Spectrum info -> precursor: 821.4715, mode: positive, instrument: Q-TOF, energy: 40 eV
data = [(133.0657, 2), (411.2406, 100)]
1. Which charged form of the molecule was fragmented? [2M+H]+
2. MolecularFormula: C23H30N4O3
3. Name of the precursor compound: 2-[1-(2-ethylbenzoyl)piperidin-3-yl]-5-(4-hydroxypiperidin-1-yl)-2,3-dihydropyridazin-3-one
4. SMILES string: CCc1ccccc1C(=O)N1CCCC(n2ncc(N3CCC(O)CC3)cc2=O)C1
